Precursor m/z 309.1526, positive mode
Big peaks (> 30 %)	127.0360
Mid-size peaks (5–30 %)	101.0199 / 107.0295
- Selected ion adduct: [M+H]+
- State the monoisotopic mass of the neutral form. 308.1449
- MolecularFormula: C15H18F2N4O
- Give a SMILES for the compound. CN(C)c1noc(CN(Cc2ccc(F)cc2F)C2CC2)n1
- Which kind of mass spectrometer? Bruker timsTOF Pro 2
- Which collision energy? 60 eV
- Collision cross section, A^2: 165.1
